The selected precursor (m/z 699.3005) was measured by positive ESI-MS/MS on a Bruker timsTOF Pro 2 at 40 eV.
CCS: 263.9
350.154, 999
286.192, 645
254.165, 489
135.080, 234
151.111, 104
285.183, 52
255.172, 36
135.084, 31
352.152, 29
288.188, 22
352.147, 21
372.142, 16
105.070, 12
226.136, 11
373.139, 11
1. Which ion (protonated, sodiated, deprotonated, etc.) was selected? [2M+H]+
2. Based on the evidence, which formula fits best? C17H23N3O3S
3. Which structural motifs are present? sulfone, methoxy, benzene ring
4. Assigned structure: COc1ccc(C)cc1CS(=O)(=O)Cc1nnc(C2CCC2)n1C
